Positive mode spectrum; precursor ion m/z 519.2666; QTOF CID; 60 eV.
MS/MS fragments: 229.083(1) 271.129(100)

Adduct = [2M+Na]+
Formula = C11H16N6O
Smiles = CC(NC(=O)c1ccn(C(C)C)n1)c1nc[nH]n1
